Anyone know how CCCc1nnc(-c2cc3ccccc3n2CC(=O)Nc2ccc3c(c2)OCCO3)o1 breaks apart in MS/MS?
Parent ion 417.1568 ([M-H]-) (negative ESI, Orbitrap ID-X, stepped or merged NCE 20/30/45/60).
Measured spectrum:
large [>30%]: [141.0450, 142.0653, 347.1137, 417.1559]
medium [5-30%]: [116.0498, 226.0975, 240.1133, 319.0826]
